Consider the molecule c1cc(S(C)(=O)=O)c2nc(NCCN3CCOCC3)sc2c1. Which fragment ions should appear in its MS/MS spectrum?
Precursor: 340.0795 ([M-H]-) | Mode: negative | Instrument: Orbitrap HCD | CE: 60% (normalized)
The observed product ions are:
idx Mass Intensity Ion
1 78.985 28 CH3O2S-
2 147.001 31 C7H3N2S-
3 149.017 40 C7H5N2S-
4 162.025 47 C8H6N2S-
5 175.033 100 C9H7N2S-
6 224.979 28 C8H5N2O2S2-
7 225.987 31 C8H6N2O2S2-
8 340.078 29 C14H18N3O3S2-
